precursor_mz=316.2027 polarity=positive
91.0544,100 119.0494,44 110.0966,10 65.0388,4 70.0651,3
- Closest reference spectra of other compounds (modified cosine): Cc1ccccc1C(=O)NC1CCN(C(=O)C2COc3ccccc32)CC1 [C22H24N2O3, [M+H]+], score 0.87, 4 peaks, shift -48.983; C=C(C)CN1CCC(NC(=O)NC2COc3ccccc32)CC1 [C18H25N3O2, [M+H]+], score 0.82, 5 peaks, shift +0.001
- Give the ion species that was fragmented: [M+H]+
- What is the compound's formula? C18H25N3O2
- Telltale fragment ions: 70.0651 = pyrrolinium (proline/pyrrolidine immonium)
- Degrees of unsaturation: 8
- Structure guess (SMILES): Cc1ccccc1C(=O)N1CCC(N2CCCC2C(N)=O)CC1
- Instrument: Bruker timsTOF Pro 2
- Collision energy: 60 eV
- CCS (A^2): 180.7
